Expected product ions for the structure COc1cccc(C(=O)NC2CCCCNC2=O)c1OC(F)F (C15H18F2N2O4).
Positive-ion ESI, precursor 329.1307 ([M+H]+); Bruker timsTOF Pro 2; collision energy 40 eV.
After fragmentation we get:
69.070:10[C5H9+] 70.065:9[C4H8N+] 77.039:9[C6H5+] 84.081:29[C5H10N+] 95.029:8 97.045:11 105.034:17[C7H5O+] 112.076:37[C6H10NO+] 119.013:31[C7H3O2+] 123.024:12[C7H4FO+] 135.032:27[C7H5NO2+] 138.012:33 150.056:100 151.040:84 153.035:33 201.037:96[C9H7F2O3+]
CCS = 167.8
